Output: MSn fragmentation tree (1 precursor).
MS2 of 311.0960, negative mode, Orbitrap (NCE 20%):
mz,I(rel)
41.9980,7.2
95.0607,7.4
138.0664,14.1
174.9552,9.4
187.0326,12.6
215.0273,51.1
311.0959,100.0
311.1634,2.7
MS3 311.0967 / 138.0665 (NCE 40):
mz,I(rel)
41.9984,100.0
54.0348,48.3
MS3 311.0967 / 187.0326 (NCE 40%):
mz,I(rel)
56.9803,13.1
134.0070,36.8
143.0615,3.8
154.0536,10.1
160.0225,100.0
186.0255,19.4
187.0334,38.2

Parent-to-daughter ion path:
C16H15N4OS-, minus C10H7NS gives C6H8N3O-
C16H15N4OS-, minus C6H8N2O gives C10H7N2S-
{"adduct": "[M-H]-", "formula": "C16H16N4OS", "smiles": "Cc1cc(C(=O)NCc2cccnc2-c2ccsc2)n(C)n1"}
